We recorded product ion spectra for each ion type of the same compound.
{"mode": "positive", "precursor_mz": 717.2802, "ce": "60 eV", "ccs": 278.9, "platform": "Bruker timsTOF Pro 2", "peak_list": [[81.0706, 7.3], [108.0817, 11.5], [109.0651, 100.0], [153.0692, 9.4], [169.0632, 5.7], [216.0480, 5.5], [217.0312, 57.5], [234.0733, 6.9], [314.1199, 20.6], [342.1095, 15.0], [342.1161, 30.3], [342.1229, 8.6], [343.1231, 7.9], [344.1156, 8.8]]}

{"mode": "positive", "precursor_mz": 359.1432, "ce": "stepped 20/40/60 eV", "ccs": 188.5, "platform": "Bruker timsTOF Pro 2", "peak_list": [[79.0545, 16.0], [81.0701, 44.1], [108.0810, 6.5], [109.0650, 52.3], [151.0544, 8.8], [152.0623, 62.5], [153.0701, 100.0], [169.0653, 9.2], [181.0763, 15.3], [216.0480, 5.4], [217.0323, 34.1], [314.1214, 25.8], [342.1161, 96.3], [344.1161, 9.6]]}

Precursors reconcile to 358.1365 from 717.2802 as [2M+H]+, 358.1359 from 359.1432 as [M+H]+.
Elemental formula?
C19H22N2O3S
What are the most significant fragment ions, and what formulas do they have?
from the [M+H]+ precursor, 342.1161 C19H20NO3S+; 153.0701 C12H9+; 152.0623 C12H8+; 109.0650 C7H9O+; 81.0701 C6H9+
So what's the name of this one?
2-{[1,1'-biphenyl]-4-sulfonamido}cyclohexane-1-carboxamide
Annotated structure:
c1ccc(-c2ccc(S(=O)(=O)NC3CCCCC3C(N)=O)cc2)cc1
